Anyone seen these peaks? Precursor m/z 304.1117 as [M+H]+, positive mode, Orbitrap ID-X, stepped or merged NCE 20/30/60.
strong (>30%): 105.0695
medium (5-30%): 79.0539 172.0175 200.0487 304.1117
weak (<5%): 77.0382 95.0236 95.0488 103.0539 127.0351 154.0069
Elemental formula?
C15H17N3O2S
Annotated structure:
CCOC(=O)c1cnc(SCc2ccc(C)cc2)nc1N
